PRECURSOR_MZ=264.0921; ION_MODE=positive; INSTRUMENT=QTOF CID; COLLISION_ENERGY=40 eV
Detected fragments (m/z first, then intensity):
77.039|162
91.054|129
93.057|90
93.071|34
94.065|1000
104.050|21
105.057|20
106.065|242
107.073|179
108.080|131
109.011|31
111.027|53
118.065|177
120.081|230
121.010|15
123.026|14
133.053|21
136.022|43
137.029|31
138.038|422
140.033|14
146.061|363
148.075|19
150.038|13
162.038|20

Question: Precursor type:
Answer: [M+H]+
Question: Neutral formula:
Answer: C11H13N5OS
Question: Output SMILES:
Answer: n1nnn(C)c1SCC(=O)Nc1ccccc1C
